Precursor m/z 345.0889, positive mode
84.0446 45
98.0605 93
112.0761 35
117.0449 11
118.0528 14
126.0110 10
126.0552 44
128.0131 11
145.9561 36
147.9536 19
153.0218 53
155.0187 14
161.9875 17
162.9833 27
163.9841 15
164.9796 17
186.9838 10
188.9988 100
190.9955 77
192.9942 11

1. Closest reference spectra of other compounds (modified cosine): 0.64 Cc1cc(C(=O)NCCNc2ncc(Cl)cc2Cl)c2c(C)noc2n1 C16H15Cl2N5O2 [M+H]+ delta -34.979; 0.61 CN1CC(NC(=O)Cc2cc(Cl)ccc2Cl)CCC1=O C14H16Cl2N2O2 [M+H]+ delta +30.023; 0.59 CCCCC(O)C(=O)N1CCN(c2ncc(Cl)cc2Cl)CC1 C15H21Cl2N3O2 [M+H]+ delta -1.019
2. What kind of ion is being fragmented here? [M+H]+
3. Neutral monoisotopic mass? 344.0807
4. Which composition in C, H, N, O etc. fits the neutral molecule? C14H18Cl2N4O2
5. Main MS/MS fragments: 188.9988 C7H7Cl2N2+, 153.0218 C7H6ClN2+, 126.0552 C6H8NO2+, 98.0605 C5H8NO+, 84.0446 C4H6NO+
6. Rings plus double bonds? 7
7. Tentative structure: N(CCNc1ncc(Cl)cc1Cl)C(=O)C1CC(=O)N(CC)C1
8. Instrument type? Bruker timsTOF Pro 2
9. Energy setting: 60 eV
10. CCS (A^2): 180.8
